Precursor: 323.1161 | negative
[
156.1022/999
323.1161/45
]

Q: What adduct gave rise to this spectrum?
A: [M-H]-
Q: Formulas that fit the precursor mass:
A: C12H19F3N4OS (+0.6 ppm), C16H21ClN2O3 (-2.1 ppm), C9H18ClFN8O2 (+2.6 ppm), C15H13FN8 (-4.1 ppm), C17H24O2S2 (+5.0 ppm); 24 CHNOPSFCl formulas within 5 ppm
Q: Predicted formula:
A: C16H21ClN2O3
Q: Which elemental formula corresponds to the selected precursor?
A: C16H20ClN2O3-
Q: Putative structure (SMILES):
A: O=C(O)CCC1CCCCN1C(=O)NCc1cccc(Cl)c1
Q: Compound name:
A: 3-(1-{[(3-chlorophenyl)methyl]carbamoyl}piperidin-2-yl)propanoic acid
Q: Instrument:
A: Orbitrap ID-X
Q: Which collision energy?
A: NCE 20%
